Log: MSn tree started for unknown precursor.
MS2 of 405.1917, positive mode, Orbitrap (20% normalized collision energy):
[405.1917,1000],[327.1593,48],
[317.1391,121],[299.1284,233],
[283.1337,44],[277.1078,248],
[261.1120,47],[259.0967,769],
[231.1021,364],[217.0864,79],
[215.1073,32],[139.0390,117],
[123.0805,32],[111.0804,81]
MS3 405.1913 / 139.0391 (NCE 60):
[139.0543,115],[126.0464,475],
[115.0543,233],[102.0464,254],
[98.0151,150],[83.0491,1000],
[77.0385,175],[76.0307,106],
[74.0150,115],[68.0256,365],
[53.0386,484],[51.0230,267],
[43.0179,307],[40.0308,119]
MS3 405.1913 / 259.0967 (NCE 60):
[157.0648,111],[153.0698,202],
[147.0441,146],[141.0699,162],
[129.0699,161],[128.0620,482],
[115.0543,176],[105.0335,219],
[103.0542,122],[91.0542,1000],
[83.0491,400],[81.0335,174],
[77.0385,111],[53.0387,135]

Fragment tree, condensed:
C22H29O7+, minus C15H22O4 gives C7H7O3+
C22H29O7+, minus C7H14O3 gives C15H15O4+
ADDUCT: [M+H]+
FORMULA: C22H28O7
CLASS: Organoheterocyclic compounds / Furofurans
NP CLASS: Polyketides; Linear polyketides
SMILES: C(=CC=CC=Cc1oc(=O)cc(OC)c1C)C1OC2OC(C)C(C)(O)C2(C)C1O
NAME: Asteltoxin C
